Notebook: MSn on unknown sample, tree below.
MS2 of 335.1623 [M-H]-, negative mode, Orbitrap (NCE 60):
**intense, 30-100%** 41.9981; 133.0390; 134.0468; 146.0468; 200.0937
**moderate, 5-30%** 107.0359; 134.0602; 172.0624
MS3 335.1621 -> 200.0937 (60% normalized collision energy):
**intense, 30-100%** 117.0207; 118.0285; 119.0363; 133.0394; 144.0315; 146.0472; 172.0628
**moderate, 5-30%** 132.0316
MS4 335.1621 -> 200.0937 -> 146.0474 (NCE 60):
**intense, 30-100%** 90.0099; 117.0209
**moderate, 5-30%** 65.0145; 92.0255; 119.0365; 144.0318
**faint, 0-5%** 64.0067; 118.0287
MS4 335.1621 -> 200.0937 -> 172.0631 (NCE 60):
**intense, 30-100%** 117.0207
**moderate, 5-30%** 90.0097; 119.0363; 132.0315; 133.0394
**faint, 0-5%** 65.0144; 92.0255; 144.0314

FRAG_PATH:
C18H19N6O- -(C8H9NO)-> C10H10N5- -(C4H6)-> C6H4N5-
C18H19N6O- -(C8H9NO)-> C10H10N5- -(C2H4)-> C8H6N5-
{"formula": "C18H20N6O", "smiles": "Cc1ccccc1C(=O)NC1CCN(c2ncnc3nc[nH]c23)CC1"}
